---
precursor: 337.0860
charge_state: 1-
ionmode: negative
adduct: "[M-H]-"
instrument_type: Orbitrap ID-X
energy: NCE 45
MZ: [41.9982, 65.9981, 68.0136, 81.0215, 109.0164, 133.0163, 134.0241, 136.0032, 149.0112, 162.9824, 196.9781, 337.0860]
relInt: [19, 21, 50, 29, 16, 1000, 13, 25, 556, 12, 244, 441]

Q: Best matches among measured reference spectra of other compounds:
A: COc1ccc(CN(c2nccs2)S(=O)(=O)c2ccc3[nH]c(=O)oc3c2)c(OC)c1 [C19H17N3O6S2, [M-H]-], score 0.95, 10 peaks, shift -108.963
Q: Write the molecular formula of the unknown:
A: C15H18N2O5S
Q: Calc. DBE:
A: 8
Q: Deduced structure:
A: O=c1[nH]c2ccc(S(=O)(=O)N3CCOC4(CCCC4)C3)cc2o1
